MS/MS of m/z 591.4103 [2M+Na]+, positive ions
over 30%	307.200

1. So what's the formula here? C15H28N2O3
2. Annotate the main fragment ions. 307.200 C15H28N2NaO3+
3. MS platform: Bruker timsTOF Pro 2
4. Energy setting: 20 eV
5. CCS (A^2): 245.8
